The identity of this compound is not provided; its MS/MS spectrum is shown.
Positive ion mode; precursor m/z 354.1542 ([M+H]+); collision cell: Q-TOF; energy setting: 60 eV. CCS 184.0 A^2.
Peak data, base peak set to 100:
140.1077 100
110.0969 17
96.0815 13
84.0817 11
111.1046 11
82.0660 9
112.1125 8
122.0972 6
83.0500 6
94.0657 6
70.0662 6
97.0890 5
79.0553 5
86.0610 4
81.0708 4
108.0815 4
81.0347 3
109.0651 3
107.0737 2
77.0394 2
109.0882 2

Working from [M+H]+: M = 354.1542 - 1.0073 = 353.1469 Da.
At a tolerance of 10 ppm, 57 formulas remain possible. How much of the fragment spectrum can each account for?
C17H23NO7 -1.5 ppm, 100%
C16H18F3N5O +1.6 ppm, 100%
C14H23N7S2 +3.6 ppm, 100%
C18H19N5O3 -5.3 ppm, 100%
C13H19N7O5 +6.1 ppm, 100%
The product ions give C16H18F3N5O and C17H23NO7 the same support; formula: C16H18F3N5O (+1.6 ppm, RDBE 9).
Working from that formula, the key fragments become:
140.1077 C8H14NO+, loss of C8H5F3N4
112.1125 C7H14N+, loss of C9H5F3N4O
111.1046 C7H13N+, loss of C9H6F3N4O
110.0969 C7H12N+, loss of C9H7F3N4O
96.0815 C6H10N+, loss of C10H9F3N4O
84.0817 C5H10N+, loss of C11H9F3N4O; tetrahydropyridinium (piperidine type)
83.0500 C5H7O+, loss of C11H12F3N5
82.0660 C5H8N+, loss of C11H11F3N4O
70.0662 C4H8N+, loss of C12H11F3N4O
Explained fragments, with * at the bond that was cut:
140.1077 *CN1CCCC2COCC21
83.0500 *CC1COCC1*
Verdict: rac-5-{[(4aR,7aS)-octahydrofuro[3,4-b]pyridin-1-yl]methyl}-1-[4-(trifluoromethyl)phenyl]-1H-1,2,3,4-tetrazole, formula C16H18F3N5O, SMILES C1CC2COCC2N(Cc2nnnn2-c2ccc(C(F)(F)F)cc2)C1.
